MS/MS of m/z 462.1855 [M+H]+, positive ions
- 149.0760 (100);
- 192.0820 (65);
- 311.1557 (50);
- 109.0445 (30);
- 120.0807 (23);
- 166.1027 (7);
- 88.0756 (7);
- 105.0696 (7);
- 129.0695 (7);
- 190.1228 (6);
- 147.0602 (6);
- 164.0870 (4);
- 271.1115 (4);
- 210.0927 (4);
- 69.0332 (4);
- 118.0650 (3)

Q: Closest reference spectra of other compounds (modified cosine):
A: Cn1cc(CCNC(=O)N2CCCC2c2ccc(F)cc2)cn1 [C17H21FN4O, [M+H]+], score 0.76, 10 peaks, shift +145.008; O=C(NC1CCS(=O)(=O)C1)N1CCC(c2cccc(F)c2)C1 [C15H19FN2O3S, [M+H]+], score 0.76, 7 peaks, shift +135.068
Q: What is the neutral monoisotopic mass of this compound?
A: 461.1785
Q: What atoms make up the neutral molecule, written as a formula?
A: C23H28FN3O4S
Q: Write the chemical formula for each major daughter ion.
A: 311.1557 C19H20FN2O+; 192.0820 C11H11FNO+; 149.0760 C10H10F+
Q: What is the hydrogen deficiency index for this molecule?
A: 11
Q: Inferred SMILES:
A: O=C(NCc1ccccc1CS(=O)(=O)N1CCOCC1)N1CCCC1c1ccc(F)cc1
Q: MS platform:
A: Orbitrap ID-X
Q: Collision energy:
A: stepped or merged NCE 20/30/60
